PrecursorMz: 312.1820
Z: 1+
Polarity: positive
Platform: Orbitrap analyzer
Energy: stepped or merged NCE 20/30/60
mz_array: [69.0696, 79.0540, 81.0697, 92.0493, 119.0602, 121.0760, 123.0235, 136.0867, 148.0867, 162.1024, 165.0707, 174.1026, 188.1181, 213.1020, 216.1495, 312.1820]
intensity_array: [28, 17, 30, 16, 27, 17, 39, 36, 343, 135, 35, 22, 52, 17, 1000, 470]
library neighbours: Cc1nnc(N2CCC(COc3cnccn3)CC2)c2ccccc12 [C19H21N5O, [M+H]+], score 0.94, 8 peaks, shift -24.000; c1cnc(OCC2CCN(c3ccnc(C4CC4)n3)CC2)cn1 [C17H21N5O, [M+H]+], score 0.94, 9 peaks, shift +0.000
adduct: [M+H]+
formula: C17H21N5O
smiles: O=c1ccncn1CC1CCN(c2ncnc3c2CCC3)CC1
